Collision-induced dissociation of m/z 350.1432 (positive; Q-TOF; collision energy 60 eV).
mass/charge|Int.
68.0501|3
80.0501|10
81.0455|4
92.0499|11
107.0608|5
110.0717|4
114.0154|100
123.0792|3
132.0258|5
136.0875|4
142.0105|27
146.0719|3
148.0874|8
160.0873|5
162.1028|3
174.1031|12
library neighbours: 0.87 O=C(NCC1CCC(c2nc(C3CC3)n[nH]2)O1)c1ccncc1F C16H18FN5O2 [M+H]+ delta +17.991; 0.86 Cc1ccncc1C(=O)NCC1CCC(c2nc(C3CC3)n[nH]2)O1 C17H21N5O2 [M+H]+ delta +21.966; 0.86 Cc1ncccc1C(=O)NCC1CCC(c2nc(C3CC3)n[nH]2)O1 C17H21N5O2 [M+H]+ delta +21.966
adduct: [M+H]+
candidate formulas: C16H17F2N5O2 (+2.6 ppm), C14H23NO9 (-3.9 ppm), C17H26Cl2FNO (-4.7 ppm); 62 CHNOPSFCl formulas within 10 ppm
formula: C16H17F2N5O2
fragments: 174.1031 C10H12N3+; 160.0873 C9H10N3+; 148.0874 C8H10N3+; 142.0105 C6H2F2NO+; 136.0875 C7H10N3+; 114.0154 C5H2F2N+; 110.0717 C5H8N3+; 107.0608 C6H7N2+
smiles: O=C(NCC1CCC(c2nc(C3CC3)n[nH]2)O1)c1ncc(F)cc1F
